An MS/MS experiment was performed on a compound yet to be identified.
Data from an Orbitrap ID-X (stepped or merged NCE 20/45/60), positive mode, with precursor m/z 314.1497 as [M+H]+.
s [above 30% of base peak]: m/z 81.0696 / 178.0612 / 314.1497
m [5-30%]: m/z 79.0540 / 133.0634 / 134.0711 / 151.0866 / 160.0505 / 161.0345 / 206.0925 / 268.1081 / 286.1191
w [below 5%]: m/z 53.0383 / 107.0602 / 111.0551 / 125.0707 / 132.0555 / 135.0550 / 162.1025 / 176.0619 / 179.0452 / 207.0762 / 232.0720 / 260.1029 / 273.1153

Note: [M+H]+ assumed; M = 314.1497 - 1.0073 = 313.1424 Da.
Q: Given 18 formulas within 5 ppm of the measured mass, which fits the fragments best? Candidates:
C17H19N3O3 -0.7 ppm, 99%
C11H20N7O2P +2.6 ppm, 90%
C10H19N9OS -2.9 ppm, 99%
C10H16FN9O2 +4.2 ppm, 88%
Tied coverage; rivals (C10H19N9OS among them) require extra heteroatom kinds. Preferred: C17H19N3O3, -0.7 ppm, RDBE 10.
Formulas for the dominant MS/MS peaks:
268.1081 C15H14N3O2+, loss of ethanol (C2H6O)
206.0925 C10H12N3O2+, loss of C7H8O
178.0612 C8H8N3O2+, loss of C9H12O
161.0345 C8H5N2O2+, loss of C9H15NO
160.0505 C8H6N3O+, loss of C9H14O2
134.0711 C7H8N3+, loss of C10H12O3
81.0696 C6H9+, loss of C11H11N3O3
Explained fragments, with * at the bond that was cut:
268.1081 *C(=O)c1cnn2ccc(NC(=O)C3CC=CCC3)cc12
206.0925 *Nc1ccn2ncc(C(=O)OCC)c2c1
178.0612 *Nc1ccn2ncc(C(=O)O*)c2c1
161.0345 *OC(=O)c1cnn2ccc(*)cc12
Spectrum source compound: CCOC(=O)c1cnn2ccc(NC(=O)C3CC=CCC3)cc12, C17H19N3O3.
